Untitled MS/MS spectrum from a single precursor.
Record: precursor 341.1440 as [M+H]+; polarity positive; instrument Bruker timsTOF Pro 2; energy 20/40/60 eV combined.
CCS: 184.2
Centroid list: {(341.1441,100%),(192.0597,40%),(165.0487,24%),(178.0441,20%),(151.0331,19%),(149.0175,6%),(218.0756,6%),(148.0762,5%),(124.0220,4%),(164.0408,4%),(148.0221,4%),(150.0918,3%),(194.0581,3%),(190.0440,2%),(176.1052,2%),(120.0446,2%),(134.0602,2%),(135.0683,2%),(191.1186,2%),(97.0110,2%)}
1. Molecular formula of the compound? C18H20N4OS
2. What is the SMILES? COc1cccc(N2CCN(c3ncnc4c(C)csc34)CC2)c1
